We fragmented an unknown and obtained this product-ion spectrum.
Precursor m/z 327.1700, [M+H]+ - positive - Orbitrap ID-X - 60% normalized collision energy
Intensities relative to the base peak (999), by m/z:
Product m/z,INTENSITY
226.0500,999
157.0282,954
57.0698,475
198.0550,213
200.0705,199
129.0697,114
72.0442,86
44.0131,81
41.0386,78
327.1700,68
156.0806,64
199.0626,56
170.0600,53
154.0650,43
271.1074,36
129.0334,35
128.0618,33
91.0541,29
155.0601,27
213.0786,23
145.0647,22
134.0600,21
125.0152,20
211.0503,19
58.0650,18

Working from [M+H]+: M = 327.1700 - 1.0073 = 326.1627 Da.
5 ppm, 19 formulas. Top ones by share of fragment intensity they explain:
C9H20F2N8O3 +0.2 ppm, 60%
C19H22N2O3 -1.0 ppm, 99%
C10H24FN6O3P -1.3 ppm, 65%
C11H24ClFN6O2 -1.9 ppm, 60%
C12H22N8OS -3.1 ppm, 62%
C19H22N2O3 (-1.0 ppm, RDBE 10) gives the best fit to the product ions.
Key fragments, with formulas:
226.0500 C13H8NO3+, loss of C6H15N
200.0705 C12H10NO2+, loss of C7H13NO
198.0550 C12H8NO2+, loss of C7H15NO
72.0442 C3H6NO+, loss of C16H17NO2
57.0698 C4H9+, loss of C15H14N2O3; butyl cation
Structural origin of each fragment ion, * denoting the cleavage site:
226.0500 *C(=O)c1cc2c(=O)oc3ccccc3c2n1C
200.0705 *c1cc2c(=O)oc3ccccc3c2n1C
198.0550 *c1cc2c(=O)oc3ccccc3c2n1C
72.0442 *C(=O)N(*)CC
The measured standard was N-BUTYL-N-ETHYL-1-METHYL-4-OXO-1H,4H-CHROMENO[4,3-B]PYRROLE-2-CARBOXAMIDE (C19H22N2O3), SMILES CCCCN(CC)C(=O)c1cc2c(=O)oc3ccccc3c2n1C.
